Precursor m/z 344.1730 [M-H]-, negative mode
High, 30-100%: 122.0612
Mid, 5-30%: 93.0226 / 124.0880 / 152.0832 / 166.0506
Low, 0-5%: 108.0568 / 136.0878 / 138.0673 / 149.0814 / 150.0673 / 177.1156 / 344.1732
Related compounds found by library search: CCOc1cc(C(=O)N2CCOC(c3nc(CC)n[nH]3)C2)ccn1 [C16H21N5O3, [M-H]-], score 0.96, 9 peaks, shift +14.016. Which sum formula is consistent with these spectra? C17H23N5O3. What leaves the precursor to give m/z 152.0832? C10H12N2O2. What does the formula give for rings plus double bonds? 9. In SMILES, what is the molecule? CCOc1cc(C(=O)N2CCOC(c3nc(C(C)C)n[nH]3)C2)ccn1. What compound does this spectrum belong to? 4-(2-ethoxypyridine-4-carbonyl)-2-[3-(propan-2-yl)-1H-1,2,4-triazol-5-yl]morpholine. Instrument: Bruker timsTOF Pro 2. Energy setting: 40 eV. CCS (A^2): 183.0.
